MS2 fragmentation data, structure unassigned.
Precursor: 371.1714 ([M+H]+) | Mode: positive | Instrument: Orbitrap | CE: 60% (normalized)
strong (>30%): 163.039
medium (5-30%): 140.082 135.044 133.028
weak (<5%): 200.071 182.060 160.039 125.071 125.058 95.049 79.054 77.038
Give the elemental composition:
C19H22N4O4
What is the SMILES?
COC(=O)c1ccccc1C(=O)N1CCC(Oc2ccc(N(C)C)nn2)C1
Name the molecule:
methyl 2-(3-{[6-(dimethylamino)pyridazin-3-yl]oxy}pyrrolidine-1-carbonyl)benzoate
